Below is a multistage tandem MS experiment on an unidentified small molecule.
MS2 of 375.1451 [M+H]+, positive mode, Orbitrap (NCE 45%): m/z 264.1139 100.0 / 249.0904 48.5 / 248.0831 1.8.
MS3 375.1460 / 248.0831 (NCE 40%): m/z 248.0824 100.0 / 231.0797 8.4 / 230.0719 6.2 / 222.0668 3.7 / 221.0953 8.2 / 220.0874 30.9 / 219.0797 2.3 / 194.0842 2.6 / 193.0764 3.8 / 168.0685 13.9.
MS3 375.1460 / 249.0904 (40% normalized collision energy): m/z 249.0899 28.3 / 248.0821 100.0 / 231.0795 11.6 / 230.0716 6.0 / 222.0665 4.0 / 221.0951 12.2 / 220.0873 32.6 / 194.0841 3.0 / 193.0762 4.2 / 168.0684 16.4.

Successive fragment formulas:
C21H19N4O3+, minus C6H9NO2 gives C15H10N3O+
1. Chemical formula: C21H18N4O3
2. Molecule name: nmdpef
3. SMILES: COc1ccc2c(n1)c(CCNC(=O)c1ccco1)c1n2Cc2cccnc2-1
